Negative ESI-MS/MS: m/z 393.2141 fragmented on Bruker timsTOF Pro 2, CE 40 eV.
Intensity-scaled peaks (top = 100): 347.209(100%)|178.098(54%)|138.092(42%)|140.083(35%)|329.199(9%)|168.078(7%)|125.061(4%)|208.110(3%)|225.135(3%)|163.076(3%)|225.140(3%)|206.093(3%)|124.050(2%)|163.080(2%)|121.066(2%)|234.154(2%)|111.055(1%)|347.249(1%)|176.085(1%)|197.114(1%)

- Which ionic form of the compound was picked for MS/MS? [M+HCOO]-
- Give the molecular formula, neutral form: C18H28N4O3
- Assigned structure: Cn1nc(C2CC(O)C(CNC(=O)CC3=CCCCC3)C2)n(C)c1=O
